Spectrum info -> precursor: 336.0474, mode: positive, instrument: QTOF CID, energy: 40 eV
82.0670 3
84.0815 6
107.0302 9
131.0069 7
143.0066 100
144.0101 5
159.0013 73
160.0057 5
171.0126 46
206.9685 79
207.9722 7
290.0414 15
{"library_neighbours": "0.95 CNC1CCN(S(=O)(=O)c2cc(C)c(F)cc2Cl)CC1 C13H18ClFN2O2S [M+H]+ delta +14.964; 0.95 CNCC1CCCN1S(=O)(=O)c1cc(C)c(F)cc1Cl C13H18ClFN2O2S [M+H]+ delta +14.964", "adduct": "[M+H]+", "neutral_mass": "335.0394", "candidate_formulas": "C12H7F2N7OS (+0.1 ppm), C13H15ClFNO4S (+2.1 ppm), C13H8F2N5O2P (+5.2 ppm); 96 CHNOPSFCl formulas within 10 ppm", "formula": "C13H15ClFNO4S", "fragments": "290.0414 C12H14ClFNO2S+; 206.9685 C7H5ClFO2S+; 143.0066 C7H5ClF+; 131.0069 C6H5ClF+; 107.0302 C7H4F+; 84.0815 C5H10N+; 82.0670 C5H8N+", "neutral_losses": "CH2O2 (formic acid (or H2O + CO)) to 290.0414", "smiles": "Cc1cc(S(=O)(=O)N2CCCCC2C(=O)O)c(Cl)cc1F"}
